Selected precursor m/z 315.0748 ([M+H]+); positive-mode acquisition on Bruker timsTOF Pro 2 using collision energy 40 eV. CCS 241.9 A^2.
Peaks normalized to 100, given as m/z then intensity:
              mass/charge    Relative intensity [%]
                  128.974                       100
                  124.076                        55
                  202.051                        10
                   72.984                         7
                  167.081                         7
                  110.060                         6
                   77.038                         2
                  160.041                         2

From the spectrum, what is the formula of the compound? C13H15ClN2O5. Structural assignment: CNC(=O)C1CCC(C(=O)O)N(C(=O)c2ccc(Cl)o2)C1. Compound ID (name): (2S,5S)-1-(5-chlorofuran-2-carbonyl)-5-(methylcarbamoyl)piperidine-2-carboxylic acid.
